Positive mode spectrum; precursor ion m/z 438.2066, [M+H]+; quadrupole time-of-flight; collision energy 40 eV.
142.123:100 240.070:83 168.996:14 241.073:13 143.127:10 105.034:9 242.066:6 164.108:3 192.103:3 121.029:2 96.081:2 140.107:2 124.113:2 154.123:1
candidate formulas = C27H29F2NS (+1.0 ppm), C19H25F2N7O3 (+1.4 ppm), C12H33FN7O5PS (+1.8 ppm), C17H27F4N7S (+1.9 ppm), C21H31N3O5S (+2.0 ppm); 138 CHNOPSFCl formulas within 10 ppm
formula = C21H31N3O5S
fragments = 240.070 C11H14NO3S+, 168.996 C7H5O3S+, 142.123 C8H16NO+, 105.034 C7H5O+
diagnostic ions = 105.034 = benzoyl
groups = amide; sulfonamide; benzene ring; piperidine
smiles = CCN(CC)S(=O)(=O)c1cccc(C(=O)NCC(=O)N2CCCC3COCCC32)c1
